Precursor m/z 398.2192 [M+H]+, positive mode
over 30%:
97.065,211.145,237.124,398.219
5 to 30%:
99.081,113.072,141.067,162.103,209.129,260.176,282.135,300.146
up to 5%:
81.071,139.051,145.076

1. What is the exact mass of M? 397.2114
2. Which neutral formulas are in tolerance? C14H33ClN7O2P (-0.7 ppm), C21H27N5O3 (+1.3 ppm), C19H29F2N5S (+1.9 ppm), C18H29ClFN7 (-9.5 ppm); 53 CHNOPSFCl formulas within 10 ppm
3. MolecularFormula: C21H27N5O3
4. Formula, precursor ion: C21H28N5O3+
5. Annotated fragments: 300.146 C15H18N5O2+; 237.124 C12H17N2O3+; 211.145 C11H19N2O2+; 162.103 C9H12N3+; 97.065 C6H9O+
6. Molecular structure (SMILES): Cc1nn(C)c(OCC2CCCCO2)c1C(=O)NCCc1ccc2cn[nH]c2c1
7. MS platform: Bruker timsTOF Pro 2
8. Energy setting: 20 eV
9. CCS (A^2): 194.3
